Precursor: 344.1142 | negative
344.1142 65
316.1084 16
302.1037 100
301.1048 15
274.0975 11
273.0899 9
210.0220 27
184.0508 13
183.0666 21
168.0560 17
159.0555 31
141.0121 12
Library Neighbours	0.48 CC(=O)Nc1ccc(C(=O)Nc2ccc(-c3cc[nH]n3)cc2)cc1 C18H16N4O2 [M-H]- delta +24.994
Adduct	[M-H]-
Formula	C19H15N5O2
Fragments	302.1037 C17H12N5O-; 184.0508 C10H6N3O-; 183.0666 C10H7N4-
Smiles	CC(=O)Nc1cccc(-c2nc(-c3cccc(-c4ccn[nH]4)c3)no2)c1
Name	N-(3-{3-[3-(1H-PYRAZOL-5-YL)PHENYL]-1,2,4-OXADIAZOL-5-YL}PHENYL)ACETAMIDE
Instrument	Orbitrap ID-X
Collision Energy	NCE 30
